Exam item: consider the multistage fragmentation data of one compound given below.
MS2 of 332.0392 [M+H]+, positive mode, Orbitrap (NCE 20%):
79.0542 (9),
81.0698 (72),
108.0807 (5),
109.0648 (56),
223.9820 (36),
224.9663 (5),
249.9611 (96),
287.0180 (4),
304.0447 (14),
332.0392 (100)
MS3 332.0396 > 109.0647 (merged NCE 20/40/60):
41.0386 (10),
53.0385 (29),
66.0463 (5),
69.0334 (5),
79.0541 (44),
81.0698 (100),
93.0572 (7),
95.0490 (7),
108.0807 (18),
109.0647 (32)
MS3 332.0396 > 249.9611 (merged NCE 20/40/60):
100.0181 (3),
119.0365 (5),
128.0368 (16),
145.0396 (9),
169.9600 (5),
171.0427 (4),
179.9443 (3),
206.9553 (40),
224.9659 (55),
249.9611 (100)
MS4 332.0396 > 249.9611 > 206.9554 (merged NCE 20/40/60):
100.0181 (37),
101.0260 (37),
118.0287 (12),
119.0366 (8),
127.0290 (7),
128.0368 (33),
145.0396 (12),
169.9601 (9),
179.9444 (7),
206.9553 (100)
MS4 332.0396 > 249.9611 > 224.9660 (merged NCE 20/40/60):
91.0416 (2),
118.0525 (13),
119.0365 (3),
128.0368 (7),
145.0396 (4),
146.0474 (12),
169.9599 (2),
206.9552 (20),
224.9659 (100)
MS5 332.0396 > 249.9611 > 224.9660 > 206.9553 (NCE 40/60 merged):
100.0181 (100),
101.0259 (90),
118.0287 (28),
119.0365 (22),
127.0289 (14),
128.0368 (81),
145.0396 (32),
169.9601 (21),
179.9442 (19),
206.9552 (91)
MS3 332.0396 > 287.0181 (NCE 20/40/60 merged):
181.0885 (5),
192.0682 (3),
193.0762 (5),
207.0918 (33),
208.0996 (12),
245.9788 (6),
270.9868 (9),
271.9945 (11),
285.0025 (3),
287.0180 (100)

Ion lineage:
C15H15BrN3O+ -(C8H6BrN3)-> C7H9O+
C15H15BrN3O+ -(C6H10)-> C9H5BrN3O+ -(CHNO)-> C8H4BrN2+
C15H15BrN3O+ -(CH3NO)-> C14H12BrN2+
Q: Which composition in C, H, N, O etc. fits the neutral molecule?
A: C15H14BrN3O
Q: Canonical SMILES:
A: C=C1CC(C)(C(=O)Nc2ccc3cc(Br)cnc3n2)C1
